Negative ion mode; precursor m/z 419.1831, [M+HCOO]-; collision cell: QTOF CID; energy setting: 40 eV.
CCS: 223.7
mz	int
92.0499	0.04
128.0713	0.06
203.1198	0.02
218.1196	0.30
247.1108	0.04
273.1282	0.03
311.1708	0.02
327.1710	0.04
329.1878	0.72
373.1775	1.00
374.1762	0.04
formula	C20H26N2O5
groups	carboxylic acid, amide, benzene ring, piperidine
smiles	C1CN(C(=O)c2ccc(NC(=O)C3CCOC(C)C3)cc2)CCC1C(=O)O
name	1-[4-(2-methyloxane-4-amido)benzoyl]piperidine-4-carboxylic acid
